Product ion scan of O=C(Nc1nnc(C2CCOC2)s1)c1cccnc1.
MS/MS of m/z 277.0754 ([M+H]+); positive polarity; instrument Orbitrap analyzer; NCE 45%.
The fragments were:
**above 30% of base peak** 106.0287 80.0494
**5-30%** 78.0337 165.0118 121.0396 277.0760 93.0447 96.0443 79.0416 148.0506
**below 5%** 113.0709 68.0494
